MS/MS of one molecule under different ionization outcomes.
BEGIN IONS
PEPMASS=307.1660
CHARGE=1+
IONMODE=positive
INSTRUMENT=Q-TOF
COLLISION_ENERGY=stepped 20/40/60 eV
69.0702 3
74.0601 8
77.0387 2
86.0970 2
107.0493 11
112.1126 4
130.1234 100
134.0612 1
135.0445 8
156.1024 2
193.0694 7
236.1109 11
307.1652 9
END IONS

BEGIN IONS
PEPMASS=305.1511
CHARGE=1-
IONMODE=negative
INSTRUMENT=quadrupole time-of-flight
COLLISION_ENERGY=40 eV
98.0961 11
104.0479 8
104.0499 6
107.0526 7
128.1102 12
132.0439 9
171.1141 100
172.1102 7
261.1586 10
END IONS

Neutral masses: 306.1587 from 307.1660 as [M+H]+, 306.1584 from 305.1511 as [M-H]-.
Elemental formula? C16H22N2O4. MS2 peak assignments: from the [M-H]- precursor, 128.1102 C7H14NO-; 107.0526 C7H7O-. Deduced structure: CCCC1CN(C(=O)NCc2ccc(C(=O)O)cc2)CCO1. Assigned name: 4-{[(2-propylmorpholine-4-carbonyl)amino]methyl}benzoic acid.
